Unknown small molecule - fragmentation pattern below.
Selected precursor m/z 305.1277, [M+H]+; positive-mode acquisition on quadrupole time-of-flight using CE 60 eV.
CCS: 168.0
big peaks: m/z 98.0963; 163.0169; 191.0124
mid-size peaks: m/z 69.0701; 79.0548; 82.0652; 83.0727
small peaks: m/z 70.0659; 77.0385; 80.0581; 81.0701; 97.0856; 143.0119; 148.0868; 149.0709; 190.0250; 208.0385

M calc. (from [M+H]+): 305.1277 - 1.0073 = 304.1204 Da
Taking C14H16F4N2O from the 43 candidates at 10 ppm (+1.8 ppm error, RDBE 6).
My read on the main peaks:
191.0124 C8H3F4O+, loss of C6H14N2
163.0169 C7H3F4+, loss of C7H14N2O
98.0963 C6H12N+, loss of C8H5F4NO
83.0727 C5H9N+, loss of C9H8F4NO
69.0701 C5H9+, loss of C9H8F4N2O
Each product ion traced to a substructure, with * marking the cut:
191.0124 *C(=O)c1cc(C(F)(F)F)ccc1F
163.0169 *c1cc(C(F)(F)F)ccc1F
98.0963 *C1CCNCC1C
83.0727 *C1CCNCC1*
Taken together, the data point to CC1CNCCC1NC(=O)c1cc(C(F)(F)F)ccc1F (C14H16F4N2O).
